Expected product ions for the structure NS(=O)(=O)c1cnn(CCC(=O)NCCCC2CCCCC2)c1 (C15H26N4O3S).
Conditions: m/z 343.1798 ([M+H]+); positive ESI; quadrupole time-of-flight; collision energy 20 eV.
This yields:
m/z: 187.0183; Int: 5
m/z: 194.1552; Int: 8 <C12H20NO+>
m/z: 196.1705; Int: 100 <C12H22NO+>
m/z: 202.0290; Int: 56
m/z: 326.1546; Int: 11 <C15H24N3O3S+>
m/z: 343.1803; Int: 63 <C15H27N4O3S+>
